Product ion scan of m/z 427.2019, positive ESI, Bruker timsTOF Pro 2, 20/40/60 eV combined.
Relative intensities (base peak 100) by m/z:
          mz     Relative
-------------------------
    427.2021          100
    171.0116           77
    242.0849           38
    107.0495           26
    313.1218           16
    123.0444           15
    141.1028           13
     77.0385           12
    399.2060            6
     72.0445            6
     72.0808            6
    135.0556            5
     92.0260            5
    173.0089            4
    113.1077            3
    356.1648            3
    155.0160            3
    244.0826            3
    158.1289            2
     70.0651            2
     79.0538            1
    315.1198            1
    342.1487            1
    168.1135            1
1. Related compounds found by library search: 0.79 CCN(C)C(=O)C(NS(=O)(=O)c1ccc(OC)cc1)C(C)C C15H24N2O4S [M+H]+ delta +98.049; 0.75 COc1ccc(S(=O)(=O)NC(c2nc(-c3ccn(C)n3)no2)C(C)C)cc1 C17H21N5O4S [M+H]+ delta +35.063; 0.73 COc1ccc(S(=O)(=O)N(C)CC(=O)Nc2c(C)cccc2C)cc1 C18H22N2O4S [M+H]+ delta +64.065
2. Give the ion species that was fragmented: [M+H]+
3. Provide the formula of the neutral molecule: C19H30N4O5S
4. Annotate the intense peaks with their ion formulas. 399.2060 C18H31N4O4S+, 313.1218 C14H21N2O4S+, 242.0849 C11H16NO3S+, 171.0116 C7H7O3S+, 141.1028 C7H13N2O+, 107.0495 C7H7O+, 77.0385 C6H5+, 72.0445 C3H6NO+
5. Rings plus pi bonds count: 7
6. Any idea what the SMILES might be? N1(C)CCN(CCNC(=O)C(NS(=O)(=O)c2ccc(OC)cc2)C(C)C)CC1=O
